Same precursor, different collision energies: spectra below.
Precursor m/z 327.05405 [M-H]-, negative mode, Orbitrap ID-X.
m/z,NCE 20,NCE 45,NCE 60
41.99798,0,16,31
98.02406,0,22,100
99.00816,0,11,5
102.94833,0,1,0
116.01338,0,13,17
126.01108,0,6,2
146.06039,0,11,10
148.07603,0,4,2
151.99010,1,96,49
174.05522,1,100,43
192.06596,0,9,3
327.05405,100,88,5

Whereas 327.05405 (C17H12ClN2O3-) is the most intense fragment under gentle conditions, 98.02406 (C4H4NO2-) prevails under harsh ones.
FORMULA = C17H13ClN2O3
SMILES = O=C(Nc1ccc(Cl)cc1)c1ccc(N2C(=O)CCC2=O)cc1
